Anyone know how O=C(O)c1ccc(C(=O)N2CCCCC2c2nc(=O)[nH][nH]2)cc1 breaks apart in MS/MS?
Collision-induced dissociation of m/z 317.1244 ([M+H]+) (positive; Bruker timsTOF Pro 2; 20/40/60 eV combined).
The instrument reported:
Big peaks (above 30% of base peak): 121.029 149.023 299.114 317.124 | Mid-size peaks (5-30%): 152.081 | Small peaks (below 5%): 93.034 103.019 167.093
